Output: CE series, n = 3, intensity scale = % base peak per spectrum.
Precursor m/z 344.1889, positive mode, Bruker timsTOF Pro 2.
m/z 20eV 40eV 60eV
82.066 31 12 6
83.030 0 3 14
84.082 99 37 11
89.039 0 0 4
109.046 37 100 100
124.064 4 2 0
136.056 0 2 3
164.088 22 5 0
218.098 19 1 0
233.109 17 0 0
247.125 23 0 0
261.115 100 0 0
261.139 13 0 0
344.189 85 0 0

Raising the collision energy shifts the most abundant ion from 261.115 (C13H14FN4O+) to 109.046 (C7H6F+).
ADDUCT	[M+H]+
FORMULA	C18H22FN5O
SMILES	c1cccc(CN(C(=O)c2cn(C3CCNCC3)nn2)C2CC2)c1F
